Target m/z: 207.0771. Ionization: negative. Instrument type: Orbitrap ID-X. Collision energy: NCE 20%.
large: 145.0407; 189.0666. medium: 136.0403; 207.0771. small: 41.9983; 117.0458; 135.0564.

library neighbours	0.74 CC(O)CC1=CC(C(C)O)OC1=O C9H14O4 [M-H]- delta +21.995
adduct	[M-H]-
formula	C10H12N2O3
fragments	189.0666 C10H9N2O2-, 145.0407 C8H5N2O-, 135.0564 C7H7N2O-
class	Benzoic acids and derivatives
name	Anthraniloylalanin
smiles	Nc1ccccc1C(=O)NC(C)C(=O)O
